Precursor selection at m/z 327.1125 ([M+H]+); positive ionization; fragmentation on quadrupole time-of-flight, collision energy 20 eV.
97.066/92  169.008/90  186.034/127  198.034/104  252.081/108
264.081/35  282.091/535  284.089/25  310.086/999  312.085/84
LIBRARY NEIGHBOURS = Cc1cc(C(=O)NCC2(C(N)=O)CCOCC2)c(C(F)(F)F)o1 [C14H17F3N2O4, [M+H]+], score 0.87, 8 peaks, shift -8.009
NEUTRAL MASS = 326.1049
FORMULA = C13H18N4O4S
FRAGMENTS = 310.086 C13H16N3O4S+, 282.091 C12H16N3O3S+, 264.081 C12H14N3O2S+, 252.081 C11H14N3O2S+, 198.034 C7H8N3O2S+, 186.034 C6H8N3O2S+, 169.008 C6H5N2O2S+, 97.066 C6H9O+
GROUPS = amide; thiazole
SMILES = CC(=O)Nc1nc(C(=O)NCC2(C(N)=O)CCOCC2)cs1
